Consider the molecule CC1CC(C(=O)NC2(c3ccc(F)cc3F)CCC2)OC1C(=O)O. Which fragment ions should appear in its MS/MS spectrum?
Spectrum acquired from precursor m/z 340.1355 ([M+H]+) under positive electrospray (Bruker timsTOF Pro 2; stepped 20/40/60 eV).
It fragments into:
Big peaks, > 30 %: 174.077,127.036,128.071,167.067,83.049,100.076. Mid-size peaks, 5–30 %: 139.036,101.060,129.055,119.030,340.138,82.065. Small peaks, ≤ 5 %: 147.061,152.044,165.052.
Ion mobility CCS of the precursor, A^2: 174.6
